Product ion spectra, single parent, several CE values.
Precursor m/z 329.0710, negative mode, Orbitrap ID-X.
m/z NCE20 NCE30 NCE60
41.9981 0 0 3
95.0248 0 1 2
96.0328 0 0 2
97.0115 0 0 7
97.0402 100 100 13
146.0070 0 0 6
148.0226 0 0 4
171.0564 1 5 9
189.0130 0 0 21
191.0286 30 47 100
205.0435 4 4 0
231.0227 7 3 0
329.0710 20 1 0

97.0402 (C4H5N2O-) is most intense at low collision energy but is overtaken by 191.0286 (C9H7N2OS-) at high collision energy.
1. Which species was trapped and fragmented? [M-H]-
2. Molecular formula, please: C15H14N4O3S
3. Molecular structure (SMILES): Cc1cc(NC(=O)Cn2cnc3sc4c(c3c2=O)CCC4)no1
